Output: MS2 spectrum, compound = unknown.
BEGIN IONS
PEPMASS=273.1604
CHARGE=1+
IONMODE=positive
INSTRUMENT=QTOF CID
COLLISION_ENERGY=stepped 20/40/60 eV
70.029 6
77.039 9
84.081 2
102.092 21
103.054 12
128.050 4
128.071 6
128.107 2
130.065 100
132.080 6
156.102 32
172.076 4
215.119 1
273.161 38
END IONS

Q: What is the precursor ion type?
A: [M+H]+
Q: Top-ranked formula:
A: C16H20N2O2
Q: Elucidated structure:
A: CC1CN(C(=O)CCn2ccc3ccccc32)CCO1
